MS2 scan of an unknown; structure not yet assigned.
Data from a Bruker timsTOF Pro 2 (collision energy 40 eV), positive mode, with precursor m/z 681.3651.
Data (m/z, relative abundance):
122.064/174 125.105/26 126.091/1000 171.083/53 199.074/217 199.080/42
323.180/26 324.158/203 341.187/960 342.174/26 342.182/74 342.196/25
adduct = [2M+H]+
formula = C20H24N2O3
groups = amide, methoxy, benzene ring
smiles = C1(C(N)=O)CCCC(NC(=O)Cc2cccc3ccc(OC)cc23)C1
